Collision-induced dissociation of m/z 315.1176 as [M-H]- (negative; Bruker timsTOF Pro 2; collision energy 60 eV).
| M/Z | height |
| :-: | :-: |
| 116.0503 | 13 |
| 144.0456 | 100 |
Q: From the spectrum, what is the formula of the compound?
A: C17H20N2O2S
Q: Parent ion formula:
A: C17H19N2O2S-
Q: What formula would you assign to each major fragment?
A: 144.0456 C9H6NO-; 116.0503 C8H6N-
Q: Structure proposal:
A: CC(C)C1CN(C(=O)c2cc3ccccc3c(=O)[nH]2)CCS1
